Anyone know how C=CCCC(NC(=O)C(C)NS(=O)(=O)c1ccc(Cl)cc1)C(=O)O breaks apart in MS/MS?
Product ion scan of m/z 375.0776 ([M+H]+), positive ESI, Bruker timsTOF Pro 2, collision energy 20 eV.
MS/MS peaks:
	m/z 84.0812 | y 50.4 | ann C5H10N+
	m/z 130.0868 | y 19.6 | ann C6H12NO2+
	m/z 174.9622 | y 10.2 | ann C6H4ClO2S+
	m/z 218.0046 | y 83.1 | ann C8H9ClNO2S+
	m/z 263.0263 | y 19.2 | ann C9H12ClN2O3S+
	m/z 329.0731 | y 100.0 | ann C14H18ClN2O3S+
	m/z 375.0787 | y 4.7 | ann C15H20ClN2O5S+
Ion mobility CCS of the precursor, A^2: 185.5
